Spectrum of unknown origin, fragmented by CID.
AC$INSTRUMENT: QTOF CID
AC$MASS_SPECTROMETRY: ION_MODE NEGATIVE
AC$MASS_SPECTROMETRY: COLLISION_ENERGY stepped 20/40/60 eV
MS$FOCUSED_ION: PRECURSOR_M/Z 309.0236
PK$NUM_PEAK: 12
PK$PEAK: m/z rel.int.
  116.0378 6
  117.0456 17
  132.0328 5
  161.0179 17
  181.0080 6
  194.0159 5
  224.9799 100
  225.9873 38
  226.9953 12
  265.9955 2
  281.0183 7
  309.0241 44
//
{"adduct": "[M-H]-", "neutral_losses": "N2 (nitrogen) to 281.0183", "formula": "C10H10N6O2S2", "smiles": "Cn1nnnc1SCC1=Nc2ccccc2S(=O)(=O)N1"}
